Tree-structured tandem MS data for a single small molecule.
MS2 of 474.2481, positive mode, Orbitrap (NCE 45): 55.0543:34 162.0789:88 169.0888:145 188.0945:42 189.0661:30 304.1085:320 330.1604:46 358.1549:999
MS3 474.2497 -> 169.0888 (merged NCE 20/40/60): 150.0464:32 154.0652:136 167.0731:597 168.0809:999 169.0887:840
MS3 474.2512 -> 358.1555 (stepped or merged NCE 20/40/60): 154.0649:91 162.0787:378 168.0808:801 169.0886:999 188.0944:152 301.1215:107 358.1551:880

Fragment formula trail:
C27H32N5O3+ -(C15H21N4O3)-> C12H11N+
C27H32N5O3+ -(C5H12N2O)-> C22H20N3O2+
1. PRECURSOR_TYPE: [M+H]+
2. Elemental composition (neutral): C27H31N5O3
3. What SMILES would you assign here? COc1cc(C(=O)N2CCC(O)C(N)C2)cc2nc(-c3cc4ccccc4n3CC3CC3)n(C)c12
